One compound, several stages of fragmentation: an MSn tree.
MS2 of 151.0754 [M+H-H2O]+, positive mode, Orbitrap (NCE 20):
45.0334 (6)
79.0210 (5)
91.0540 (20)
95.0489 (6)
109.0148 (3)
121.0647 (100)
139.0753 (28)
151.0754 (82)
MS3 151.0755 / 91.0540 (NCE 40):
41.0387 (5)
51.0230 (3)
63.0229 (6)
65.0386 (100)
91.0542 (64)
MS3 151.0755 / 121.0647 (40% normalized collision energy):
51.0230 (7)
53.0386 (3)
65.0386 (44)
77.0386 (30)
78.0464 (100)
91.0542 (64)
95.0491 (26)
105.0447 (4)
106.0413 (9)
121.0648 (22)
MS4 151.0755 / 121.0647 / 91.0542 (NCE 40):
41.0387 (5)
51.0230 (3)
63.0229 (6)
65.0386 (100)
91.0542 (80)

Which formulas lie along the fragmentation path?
C9H11O2+, minus C2H4O2 gives C7H7+
C9H11O2+, minus CH2O gives C8H9O+, minus CH2O gives C7H7+
Formula	C9H12O3
Smiles	COc1ccc(CO)c(OC)c1
Name	2,4-Dimethoxybenzyl alcohol
